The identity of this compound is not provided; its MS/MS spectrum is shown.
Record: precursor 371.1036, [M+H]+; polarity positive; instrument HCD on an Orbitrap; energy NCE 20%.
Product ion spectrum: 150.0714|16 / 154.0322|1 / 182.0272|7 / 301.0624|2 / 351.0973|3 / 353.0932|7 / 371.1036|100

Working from [M+H]+: M = 371.1036 - 1.0073 = 370.0963 Da.
Considering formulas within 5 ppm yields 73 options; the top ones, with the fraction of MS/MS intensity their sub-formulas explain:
C17H17F3N2O2S +0.1 ppm, 100%
C19H15FN2O5 -0.5 ppm, 96%
C18H21F2O2PS -1.3 ppm, 96%
C11H19FN4O7S +1.3 ppm, 100%
C12H15FN8O3S -2.3 ppm, 100%
The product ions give C17H17F3N2O2S and C11H19FN4O7S the same support; formula: C17H17F3N2O2S (+0.1 ppm, RDBE 9).
Fragment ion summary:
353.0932 C17H16F3N2OS+, loss of water (H2O)
351.0973 C17H17F2N2O2S+, loss of hydrogen fluoride (FH)
182.0272 C8H8NO2S+, loss of C9H10F3N
150.0714 C9H9FN+, loss of C8H9F2NO2S
Compound: CN(Cc1ccccc1C(F)(F)F)C(=O)c1cnc(C2CCCO2)s1; Formula: C17H17F3N2O2S
